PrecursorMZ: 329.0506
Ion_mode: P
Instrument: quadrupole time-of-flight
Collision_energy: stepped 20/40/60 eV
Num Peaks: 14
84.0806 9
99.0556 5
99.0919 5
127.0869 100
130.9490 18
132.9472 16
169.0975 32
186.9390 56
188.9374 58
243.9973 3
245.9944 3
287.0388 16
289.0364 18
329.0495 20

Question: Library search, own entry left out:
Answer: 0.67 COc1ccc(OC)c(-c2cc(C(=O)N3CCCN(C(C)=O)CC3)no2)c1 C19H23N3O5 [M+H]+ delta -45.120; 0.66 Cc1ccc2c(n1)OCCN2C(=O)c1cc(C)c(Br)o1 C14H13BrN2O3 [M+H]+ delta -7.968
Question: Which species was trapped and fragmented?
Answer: [M+H]+
Question: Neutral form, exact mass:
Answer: 328.0423
Question: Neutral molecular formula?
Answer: C13H17BrN2O3
Question: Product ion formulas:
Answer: 287.0388 C11H16BrN2O2+, 186.9390 C6H4BrO2+, 169.0975 C8H13N2O2+, 130.9490 C4H4Br+, 127.0869 C6H11N2O+, 99.0919 C5H11N2+, 99.0556 C4H7N2O+, 84.0806 C5H10N+
Question: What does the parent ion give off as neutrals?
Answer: C2H2O (ketene) to 287.0388
Question: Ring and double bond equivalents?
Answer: 6
Question: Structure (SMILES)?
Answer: c1(C)cc(Br)oc1C(=O)N1CCCN(C(C)=O)CC1
Question: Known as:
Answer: 1-[4-(5-bromo-3-methylfuran-2-carbonyl)-1,4-diazepan-1-yl]ethan-1-one
